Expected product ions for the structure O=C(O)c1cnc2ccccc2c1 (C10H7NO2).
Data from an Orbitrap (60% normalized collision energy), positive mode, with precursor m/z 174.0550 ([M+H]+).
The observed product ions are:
{"ms2": [[77.039, 212], [91.054, 98], [95.049, 302], [103.054, 471], [119.049, 111], [128.050, 804], [129.058, 61], [130.065, 927], [146.060, 1000], [174.056, 77]]}
